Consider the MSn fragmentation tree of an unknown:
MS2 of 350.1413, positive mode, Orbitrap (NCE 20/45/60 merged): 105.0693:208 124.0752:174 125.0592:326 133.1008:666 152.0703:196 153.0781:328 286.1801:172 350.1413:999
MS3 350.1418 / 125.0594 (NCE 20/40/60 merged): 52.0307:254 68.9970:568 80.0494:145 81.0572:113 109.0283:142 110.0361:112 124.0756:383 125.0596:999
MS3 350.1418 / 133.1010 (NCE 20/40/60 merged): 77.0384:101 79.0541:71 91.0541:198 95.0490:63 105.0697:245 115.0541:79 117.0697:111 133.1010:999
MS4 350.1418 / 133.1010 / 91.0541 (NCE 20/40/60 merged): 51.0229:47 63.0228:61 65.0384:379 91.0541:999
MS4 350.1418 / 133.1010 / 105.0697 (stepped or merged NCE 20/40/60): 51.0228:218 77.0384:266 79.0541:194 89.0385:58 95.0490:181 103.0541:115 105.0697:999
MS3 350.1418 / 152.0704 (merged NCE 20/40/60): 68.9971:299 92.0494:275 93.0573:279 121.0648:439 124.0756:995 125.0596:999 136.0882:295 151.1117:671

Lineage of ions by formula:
C18H24NO4S+, minus C11H15NO2S gives C7H9O2+
C18H24NO4S+, minus C8H11NO4S gives C10H13+, minus C3H6 gives C7H7+
C18H24NO4S+, minus C8H11NO4S gives C10H13+, minus C2H4 gives C8H9+
C18H24NO4S+, minus C10H14O2S gives C8H10NO2+
Adduct	[M+H]+
Formula	C18H23NO4S
Smiles	COc1cc(NS(=O)(=O)c2c(C)c(C)cc(C)c2C)cc(OC)c1
